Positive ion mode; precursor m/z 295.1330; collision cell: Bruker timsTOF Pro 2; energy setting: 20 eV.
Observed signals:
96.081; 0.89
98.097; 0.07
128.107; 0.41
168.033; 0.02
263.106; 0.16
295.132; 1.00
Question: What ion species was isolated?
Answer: [M+H]+
Question: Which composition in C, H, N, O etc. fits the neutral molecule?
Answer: C14H19ClN4O
Question: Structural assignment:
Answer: COCC1(CNc2nc(C)c(C#N)cc2Cl)CCCN1
